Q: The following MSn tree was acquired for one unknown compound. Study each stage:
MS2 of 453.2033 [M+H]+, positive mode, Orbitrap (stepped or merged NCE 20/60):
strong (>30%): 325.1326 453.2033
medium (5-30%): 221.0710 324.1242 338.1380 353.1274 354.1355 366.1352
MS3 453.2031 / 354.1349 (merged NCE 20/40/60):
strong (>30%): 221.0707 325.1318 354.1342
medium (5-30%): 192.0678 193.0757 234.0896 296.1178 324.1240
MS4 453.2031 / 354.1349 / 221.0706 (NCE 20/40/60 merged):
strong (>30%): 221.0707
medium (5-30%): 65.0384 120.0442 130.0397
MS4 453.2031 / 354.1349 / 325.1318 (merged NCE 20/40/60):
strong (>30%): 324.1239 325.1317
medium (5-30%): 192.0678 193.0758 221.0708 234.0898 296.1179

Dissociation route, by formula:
C26H25N6O2+, minus C5H9NO gives C21H16N5O+, minus C7H7N3 gives C14H9N2O+
C26H25N6O2+, minus C5H9NO gives C21H16N5O+, minus CHO gives C20H15N5+
FORMULA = C26H24N6O2
CLASS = Diazanaphthalenes / Benzodiazines
SMILES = CC(C)NC(=O)COc1cccc(-c2nc(Nc3ccc4[nH]ncc4c3)c3ccccc3n2)c1
